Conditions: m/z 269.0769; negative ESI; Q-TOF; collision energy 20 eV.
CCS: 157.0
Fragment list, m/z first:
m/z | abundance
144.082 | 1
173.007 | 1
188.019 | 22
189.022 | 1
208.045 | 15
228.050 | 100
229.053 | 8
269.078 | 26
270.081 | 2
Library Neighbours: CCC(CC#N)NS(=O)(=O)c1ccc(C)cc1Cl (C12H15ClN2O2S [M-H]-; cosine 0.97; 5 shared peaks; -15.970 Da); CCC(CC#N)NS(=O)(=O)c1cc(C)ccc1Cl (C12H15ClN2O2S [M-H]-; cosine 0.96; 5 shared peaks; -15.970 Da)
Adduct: [M-H]-
Candidate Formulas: C13H19O2PS (-0.6 ppm), C12H15FN2O2S (+1.3 ppm), C10H20FO3PS (-4.8 ppm), C14H13F3O2 (-9.6 ppm); 28 CHNOPSFCl formulas within 10 ppm
Formula: C12H15FN2O2S
Fragments: 228.050 C10H11FNO2S-, 208.045 C10H10NO2S-, 188.019 C7H7FNO2S-
Smiles: CCC(CC#N)NS(=O)(=O)c1c(C)cccc1F
